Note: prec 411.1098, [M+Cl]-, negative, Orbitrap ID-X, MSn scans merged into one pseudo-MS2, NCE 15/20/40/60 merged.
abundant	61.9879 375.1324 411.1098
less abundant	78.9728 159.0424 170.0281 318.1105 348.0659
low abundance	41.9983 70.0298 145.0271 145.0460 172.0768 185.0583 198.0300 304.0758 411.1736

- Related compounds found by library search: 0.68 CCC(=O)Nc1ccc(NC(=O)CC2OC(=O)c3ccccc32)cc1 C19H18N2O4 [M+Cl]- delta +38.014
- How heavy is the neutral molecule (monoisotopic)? 376.1399
- Neutral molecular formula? C20H19F3N2O2
- Formula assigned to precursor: C20H19ClF3N2O2-
- Which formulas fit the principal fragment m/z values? 375.1324 C20H18F3N2O2-; 318.1105 C18H15F3NO-; 159.0424 C8H6F3-
- What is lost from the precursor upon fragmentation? ClH (hydrogen chloride) to 375.1324
- What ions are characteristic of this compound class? 41.9983 = cyanate
- Deduced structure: CNC(=O)C(NC(=O)C1CC1c1ccc(C(F)(F)F)cc1)c1ccccc1
